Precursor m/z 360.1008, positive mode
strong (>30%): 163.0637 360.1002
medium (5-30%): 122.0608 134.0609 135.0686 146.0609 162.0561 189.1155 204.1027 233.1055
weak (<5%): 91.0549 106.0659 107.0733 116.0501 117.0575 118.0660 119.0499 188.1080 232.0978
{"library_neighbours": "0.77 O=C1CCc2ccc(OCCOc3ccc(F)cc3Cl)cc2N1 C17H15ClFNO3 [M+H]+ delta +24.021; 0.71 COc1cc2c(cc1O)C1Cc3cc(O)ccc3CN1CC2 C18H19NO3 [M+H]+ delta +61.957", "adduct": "[M+H]+", "formula": "C19H18ClNO4", "fragments": "233.1055 C13H15NO3+, 163.0637 C9H9NO2+, 162.0561 C9H8NO2+, 135.0686 C8H9NO+, 134.0609 C8H8NO+", "rdbe": "11", "smiles": "CC(C)(Oc1ccc(Cl)cc1)C(=O)Oc1ccc2c(c1)CCC(=O)N2", "instrument": "Bruker timsTOF Pro 2", "collision_energy": "stepped 20/40/60 eV", "ccs": "189.4"}
